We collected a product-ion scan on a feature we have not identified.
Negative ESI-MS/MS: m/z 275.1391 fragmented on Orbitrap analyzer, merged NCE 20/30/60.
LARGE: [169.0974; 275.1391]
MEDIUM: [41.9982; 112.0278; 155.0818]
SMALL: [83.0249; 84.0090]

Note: [M-H]- assumed; M = 275.1391 + 1.0073 = 276.1464 Da.
Neutral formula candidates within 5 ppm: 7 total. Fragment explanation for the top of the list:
C9H21N6O2P +0.1 ppm, 100%
C10H21ClN6O -0.6 ppm, 98%
C8H17FN8O2 +1.9 ppm, 100%
C15H20N2O3 -3.7 ppm, 100%
Equal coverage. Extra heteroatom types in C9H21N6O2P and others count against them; C15H20N2O3 stands (-3.7 ppm, RDBE 7).
Which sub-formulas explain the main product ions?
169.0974 C8H13N2O2-, loss of C7H6O
155.0818 C7H11N2O2-, loss of C8H8O
112.0278 C4H4N2O2-, loss of C11H15O
41.9982 CNO-, loss of C14H19NO2; cyanate
Pieces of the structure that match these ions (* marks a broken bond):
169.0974 *C1NC(=O)C(CC(C)C)NC1=O
112.0278 *C1NC(=O)C(*)NC1=O
The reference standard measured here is cyclo(L-Tyr-L-Leu), C15H20N2O3, CC(C)CC1NC(=O)C(Cc2ccc(O)cc2)NC1=O.
